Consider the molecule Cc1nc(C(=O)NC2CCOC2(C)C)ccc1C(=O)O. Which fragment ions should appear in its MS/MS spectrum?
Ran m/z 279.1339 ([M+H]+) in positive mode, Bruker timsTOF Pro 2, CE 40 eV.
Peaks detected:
strong (>30%): 136.040 [C7H6NO2+]
medium (5-30%): 79.057 [C6H7+] 81.070 [C6H9+] 93.035 [C6H5O+] 108.046 [C6H6NO+] 118.029 [C7H4NO+] 154.051 164.035 [C8H6NO3+]
weak (<5%): 90.035 [C6H4N+] 99.081 [C6H11O+] 181.062 [C8H9N2O3+] 228.088 [C13H12N2O2+] 243.113 [C14H15N2O2+]
